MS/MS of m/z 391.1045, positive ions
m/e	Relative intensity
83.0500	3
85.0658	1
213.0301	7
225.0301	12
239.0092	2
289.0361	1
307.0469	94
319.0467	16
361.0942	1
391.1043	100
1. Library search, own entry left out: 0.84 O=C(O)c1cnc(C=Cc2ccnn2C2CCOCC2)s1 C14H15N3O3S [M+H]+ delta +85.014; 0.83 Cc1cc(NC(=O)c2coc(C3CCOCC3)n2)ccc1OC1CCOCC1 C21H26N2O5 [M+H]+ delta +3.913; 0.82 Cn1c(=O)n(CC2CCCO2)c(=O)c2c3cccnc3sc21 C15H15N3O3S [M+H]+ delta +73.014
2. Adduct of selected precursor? [M+H]+
3. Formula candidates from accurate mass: C18H16F2N4O2S (+2.6 ppm), C12H21F2N2O8P (-8.0 ppm), C11H24Cl2N6O3S (-9.1 ppm); 181 CHNOPSFCl formulas within 10 ppm
4. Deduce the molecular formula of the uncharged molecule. C18H16F2N4O2S
5. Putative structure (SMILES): O=C(Nc1nc(-c2c(F)cccc2F)cs1)c1ccn(C2CCOCC2)n1
6. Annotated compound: N-[4-(2,6-difluorophenyl)-1,3-thiazol-2-yl]-1-(oxan-4-yl)-1H-pyrazole-3-carboxamide
7. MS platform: Bruker timsTOF Pro 2
8. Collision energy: 20 eV
9. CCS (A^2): 190.3
